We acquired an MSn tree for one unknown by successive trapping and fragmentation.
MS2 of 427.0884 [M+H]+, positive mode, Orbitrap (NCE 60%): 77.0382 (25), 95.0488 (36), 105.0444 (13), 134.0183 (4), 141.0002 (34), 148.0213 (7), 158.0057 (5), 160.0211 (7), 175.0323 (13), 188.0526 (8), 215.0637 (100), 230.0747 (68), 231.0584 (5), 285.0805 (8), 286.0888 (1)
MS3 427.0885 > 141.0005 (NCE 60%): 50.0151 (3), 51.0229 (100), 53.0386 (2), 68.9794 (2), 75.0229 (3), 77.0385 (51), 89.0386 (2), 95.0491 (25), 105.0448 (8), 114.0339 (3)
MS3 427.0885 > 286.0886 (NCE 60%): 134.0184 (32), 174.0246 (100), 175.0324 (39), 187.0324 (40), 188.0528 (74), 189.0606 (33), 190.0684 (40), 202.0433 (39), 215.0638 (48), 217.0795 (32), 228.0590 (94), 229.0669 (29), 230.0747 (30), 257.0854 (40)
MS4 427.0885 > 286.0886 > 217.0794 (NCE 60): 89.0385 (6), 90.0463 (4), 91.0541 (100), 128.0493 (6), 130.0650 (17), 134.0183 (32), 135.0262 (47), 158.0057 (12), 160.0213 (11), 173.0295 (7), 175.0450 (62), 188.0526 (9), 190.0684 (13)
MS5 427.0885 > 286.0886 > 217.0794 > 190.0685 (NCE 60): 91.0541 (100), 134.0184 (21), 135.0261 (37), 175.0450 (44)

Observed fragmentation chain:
C20H19N4O3S2+ -(C14H14N4OS)-> C6H5O2S+
Identify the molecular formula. C20H18N4O3S2. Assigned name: N-({3-[3-(2-ETHYL-1,3-THIAZOL-4-YL)PHENYL]-1,2,4-OXADIAZOL-5-YL}METHYL)BENZENESULFONAMIDE. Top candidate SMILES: CCc1nc(-c2cccc(-c3noc(CNS(=O)(=O)c4ccccc4)n3)c2)cs1.
